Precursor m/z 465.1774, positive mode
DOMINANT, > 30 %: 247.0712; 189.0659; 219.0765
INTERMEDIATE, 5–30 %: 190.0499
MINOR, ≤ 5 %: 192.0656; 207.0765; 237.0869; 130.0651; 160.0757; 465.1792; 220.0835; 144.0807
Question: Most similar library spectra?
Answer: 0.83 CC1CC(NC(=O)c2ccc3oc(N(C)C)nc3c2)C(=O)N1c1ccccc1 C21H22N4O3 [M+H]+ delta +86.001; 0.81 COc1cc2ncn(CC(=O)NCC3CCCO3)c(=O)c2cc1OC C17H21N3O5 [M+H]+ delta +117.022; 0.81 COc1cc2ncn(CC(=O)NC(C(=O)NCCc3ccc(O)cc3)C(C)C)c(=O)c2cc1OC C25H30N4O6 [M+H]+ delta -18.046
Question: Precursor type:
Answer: [M+H]+
Question: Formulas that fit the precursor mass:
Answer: C24H24N4O6 (+1.2 ppm), C20H33Cl2F3O4 (-1.5 ppm), C21H34Cl2F4S (+1.5 ppm), C19H25ClN8O4 (+3.0 ppm); 140 CHNOPSFCl formulas within 5 ppm
Question: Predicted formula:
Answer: C24H24N4O6
Question: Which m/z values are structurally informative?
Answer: 130.0651 = indolylmethyl (quinolinium)
Question: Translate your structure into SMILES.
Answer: COC(=O)C(Cc1c[nH]c2ccccc12)NC(=O)Cn1cnc2cc(OC)c(OC)cc2c1=O
Question: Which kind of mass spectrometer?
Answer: Orbitrap ID-X
Question: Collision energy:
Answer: NCE 20/30/60 merged
